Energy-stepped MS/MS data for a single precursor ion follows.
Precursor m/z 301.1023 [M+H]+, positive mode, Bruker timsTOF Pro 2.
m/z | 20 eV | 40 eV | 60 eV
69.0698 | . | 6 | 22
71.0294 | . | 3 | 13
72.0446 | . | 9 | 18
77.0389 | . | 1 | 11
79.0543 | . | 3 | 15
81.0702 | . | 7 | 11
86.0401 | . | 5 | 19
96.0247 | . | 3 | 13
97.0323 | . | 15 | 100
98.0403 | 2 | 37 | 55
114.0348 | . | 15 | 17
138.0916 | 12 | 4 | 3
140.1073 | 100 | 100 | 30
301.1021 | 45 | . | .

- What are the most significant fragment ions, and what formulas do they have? 140.1073 C8H14NO+, 138.0916 C8H12NO+, 98.0403 C5H5FN+, 96.0247 C5H3FN+, 81.0702 C6H9+, 79.0543 C6H7+, 77.0389 C6H5+, 69.0698 C5H9+
- Anyone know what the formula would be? C13H17FN2O3S
- Which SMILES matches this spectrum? O=S(=O)(c1cncc(F)c1)N1CCOC2CCCCC21
